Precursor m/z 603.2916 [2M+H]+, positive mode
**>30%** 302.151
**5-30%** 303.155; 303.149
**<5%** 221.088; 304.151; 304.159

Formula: C16H19N3O3
Precursor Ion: C32H39N6O6+
Instrument: Bruker timsTOF Pro 2
Collision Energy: 20 eV
Ccs: 234.6
